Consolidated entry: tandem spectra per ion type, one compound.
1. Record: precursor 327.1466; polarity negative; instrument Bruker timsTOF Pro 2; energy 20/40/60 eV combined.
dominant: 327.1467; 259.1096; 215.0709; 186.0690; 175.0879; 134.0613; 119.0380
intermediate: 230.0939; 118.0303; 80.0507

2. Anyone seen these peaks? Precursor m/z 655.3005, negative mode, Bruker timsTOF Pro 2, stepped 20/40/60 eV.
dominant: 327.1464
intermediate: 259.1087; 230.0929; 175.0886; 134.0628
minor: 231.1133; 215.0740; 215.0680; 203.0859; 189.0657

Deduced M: 328.1539 from 327.1466 as [M-H]-, 328.1539 from 655.3005 as [2M-H]-.
formula	C17H20N4O3
fragments	from the [M-H]- precursor, 186.0690 C10H8N3O-; 175.0879 C10H11N2O-; 118.0303 C7H4NO-; 80.0507 C5H6N-
smiles	CCc1onc(C)c1NC(=O)c1cc(C(C)C)nc2onc(C)c12
